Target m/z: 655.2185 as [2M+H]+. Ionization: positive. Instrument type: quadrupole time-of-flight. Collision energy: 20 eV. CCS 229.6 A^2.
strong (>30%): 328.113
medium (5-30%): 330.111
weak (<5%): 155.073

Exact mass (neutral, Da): 327.1053. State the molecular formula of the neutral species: C14H18FN3O3S. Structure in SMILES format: COc1cc(F)ccc1N(C)S(=O)(=O)c1cn(C(C)C)cn1.
